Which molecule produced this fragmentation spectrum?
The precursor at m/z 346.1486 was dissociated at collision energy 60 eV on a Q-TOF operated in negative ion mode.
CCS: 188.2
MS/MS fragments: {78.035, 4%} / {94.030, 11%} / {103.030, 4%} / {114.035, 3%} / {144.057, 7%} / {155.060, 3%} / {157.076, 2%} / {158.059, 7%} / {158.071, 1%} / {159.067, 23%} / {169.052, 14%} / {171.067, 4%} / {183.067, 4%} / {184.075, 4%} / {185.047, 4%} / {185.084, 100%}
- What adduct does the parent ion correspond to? [M-H]-
- Predicted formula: C17H19F2N5O
- Detected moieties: amide, pyridine, piperazine, pyrazole
- Please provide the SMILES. O=C(C1CC1C(F)F)N1CCN(c2cc(-c3cccnc3)n[nH]2)CC1
